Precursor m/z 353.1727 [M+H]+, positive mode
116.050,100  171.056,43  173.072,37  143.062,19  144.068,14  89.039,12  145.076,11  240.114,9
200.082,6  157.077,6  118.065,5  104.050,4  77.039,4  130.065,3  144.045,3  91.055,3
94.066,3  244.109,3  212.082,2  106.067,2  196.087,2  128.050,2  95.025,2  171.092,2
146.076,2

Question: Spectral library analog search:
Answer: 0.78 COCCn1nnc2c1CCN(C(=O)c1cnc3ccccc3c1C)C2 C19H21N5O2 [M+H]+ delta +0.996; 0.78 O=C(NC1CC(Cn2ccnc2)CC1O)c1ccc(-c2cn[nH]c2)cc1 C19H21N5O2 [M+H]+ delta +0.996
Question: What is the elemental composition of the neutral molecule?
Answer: C18H20N6O2
Question: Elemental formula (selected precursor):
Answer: C18H21N6O2+
Question: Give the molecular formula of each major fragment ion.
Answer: 173.072 C10H9N2O+; 171.056 C10H7N2O+; 143.062 C9H7N2+
Question: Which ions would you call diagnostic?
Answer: 77.039 = phenyl
Question: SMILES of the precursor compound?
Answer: COC1CN(C(=O)c2cncn2-c2ccccc2)CC1c1cn(C)nn1
Question: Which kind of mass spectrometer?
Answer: Bruker timsTOF Pro 2
Question: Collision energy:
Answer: 60 eV
Question: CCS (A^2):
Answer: 183.7
